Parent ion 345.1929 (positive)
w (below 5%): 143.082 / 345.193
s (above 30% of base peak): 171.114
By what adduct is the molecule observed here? [M+H]+. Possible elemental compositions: C11H24N10OS (+0.3 ppm), C18H24N4O3 (+2.3 ppm), C13H25ClN8O (+4.8 ppm), C15H28N4O3S (-7.5 ppm), C11H29N4O6P (+9.2 ppm); 41 CHNOPSFCl formulas within 10 ppm. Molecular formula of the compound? C18H24N4O3. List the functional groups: tertiary amine; carbamate; benzene ring; piperazine. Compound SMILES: c1cccc(Cc2nnc(CN3CCN(C(=O)OCC)CC3)o2)c1C. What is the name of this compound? ethyl 4-({5-[(2-methylphenyl)methyl]-1,3,4-oxadiazol-2-yl}methyl)piperazine-1-carboxylate. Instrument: Bruker timsTOF Pro 2. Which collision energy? 20 eV. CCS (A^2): 194.9.
